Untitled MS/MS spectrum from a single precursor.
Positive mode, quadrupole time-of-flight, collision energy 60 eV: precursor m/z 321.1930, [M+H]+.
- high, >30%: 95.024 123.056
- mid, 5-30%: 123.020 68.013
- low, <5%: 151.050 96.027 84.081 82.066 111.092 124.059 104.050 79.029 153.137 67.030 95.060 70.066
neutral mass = 320.1848
precursor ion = C16H25N4O3+
fragments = 151.050 C7H7N2O2+; 123.056 C6H7N2O+; 123.020 C5H3N2O2+; 95.024 C4H3N2O+; 84.081 C5H10N+; 68.013 C3H2NO+
diagnostic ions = 84.081 = tetrahydropyridinium (piperidine type)
formula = C16H24N4O3
rdbe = 7
groups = amide, piperidine
smiles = CCCNC(=O)C1CCCN(C(=O)c2cnc(OCC)cn2)C1
name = 1-(5-ethoxypyrazine-2-carbonyl)-N-propylpiperidine-3-carboxamide
